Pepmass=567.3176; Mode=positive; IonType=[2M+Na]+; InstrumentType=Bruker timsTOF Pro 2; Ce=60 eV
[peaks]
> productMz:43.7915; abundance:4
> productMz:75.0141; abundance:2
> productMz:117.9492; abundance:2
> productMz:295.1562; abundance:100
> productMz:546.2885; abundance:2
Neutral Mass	272.1637
Formula	C15H20N4O
Rdbe	8
